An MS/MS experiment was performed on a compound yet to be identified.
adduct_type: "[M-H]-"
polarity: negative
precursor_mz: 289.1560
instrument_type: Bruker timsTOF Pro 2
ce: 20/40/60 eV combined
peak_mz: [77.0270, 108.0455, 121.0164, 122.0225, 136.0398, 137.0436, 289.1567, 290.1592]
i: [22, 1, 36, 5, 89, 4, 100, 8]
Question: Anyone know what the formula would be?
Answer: C16H22N2O3
Question: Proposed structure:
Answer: COC(=O)c1cncc(C(=O)NCC2C(C)(C)C2(C)C)c1
